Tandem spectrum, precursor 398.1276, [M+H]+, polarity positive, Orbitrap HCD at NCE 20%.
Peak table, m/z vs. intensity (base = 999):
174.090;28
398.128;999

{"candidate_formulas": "C13H20N9O2PS (+1.2 ppm), C19H19N5O3S (-1.4 ppm), C21H20ClN3O3 (+2.5 ppm), C16H20FN5O4S (-4.2 ppm); 75 CHNOPSFCl formulas within 5 ppm", "formula": "C19H19N5O3S", "groups": "lactam, aniline nitrogen, sulfonamide, benzene ring", "smiles": "S(=O)(=O)(Nc1ccc(-c2nncn2C)cc1)c1ccc(N2CCCC2=O)cc1", "name": "N-[4-(4-methyl-4H-1,2,4-triazol-3-yl)phenyl]-4-(2-oxopyrrolidin-1-yl)benzenesulfonamide"}
